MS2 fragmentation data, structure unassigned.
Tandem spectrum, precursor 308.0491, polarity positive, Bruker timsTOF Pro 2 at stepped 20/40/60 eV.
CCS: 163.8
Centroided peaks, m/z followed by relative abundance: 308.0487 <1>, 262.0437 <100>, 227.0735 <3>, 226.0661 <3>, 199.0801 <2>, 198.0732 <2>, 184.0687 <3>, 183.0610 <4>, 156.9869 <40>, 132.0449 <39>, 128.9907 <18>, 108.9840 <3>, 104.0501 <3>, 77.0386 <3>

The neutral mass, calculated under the [M+H]+ assumption, is 308.0491 - 1.0073 = 307.0418 Da.
formula_candidates=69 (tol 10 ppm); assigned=C15H11ClFNO3; error=+2.2 ppm; rdbe=10
Assigned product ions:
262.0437 C14H10ClFNO+, loss of formic acid (or H2O + CO) (CH2O2)
156.9869 C7H3ClFO+, loss of C8H9NO2
132.0449 C8H6NO+, loss of C7H6ClFO2
128.9907 C6H3ClF+, loss of C9H9NO3
77.0386 C6H5+, loss of C9H7ClFNO3; phenyl
Product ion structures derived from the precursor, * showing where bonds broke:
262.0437 *Cc1cccc(NC(=O)c2ccc(F)cc2Cl)c1
156.9869 *C(=O)c1ccc(F)cc1Cl
128.9907 *c1ccc(F)cc1Cl
77.0386 *c1cccc(*)c1
All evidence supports C15H11ClFNO3 with the connectivity C(=O)(O)Cc1cccc(NC(=O)c2ccc(F)cc2Cl)c1.
